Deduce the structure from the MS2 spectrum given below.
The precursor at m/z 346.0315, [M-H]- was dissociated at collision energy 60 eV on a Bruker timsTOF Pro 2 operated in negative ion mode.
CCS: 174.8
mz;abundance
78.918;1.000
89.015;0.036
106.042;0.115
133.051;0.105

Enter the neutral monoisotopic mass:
347.0382
Ion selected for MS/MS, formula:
C14H13BrN5O-
MS2 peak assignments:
133.051 C6H5N4-, 78.918 Br-
What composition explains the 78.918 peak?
Br-
Which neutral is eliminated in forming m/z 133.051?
C8H8BrNO
Diagnostic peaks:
78.918 = bromide
Molecular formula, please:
C14H14BrN5O
Calc. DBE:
10
Substructures:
methoxy; benzene ring; aryl bromide
Inferred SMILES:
N(Cc1cc(Br)ccc1OC)c1ccc2nnc(C)n2n1
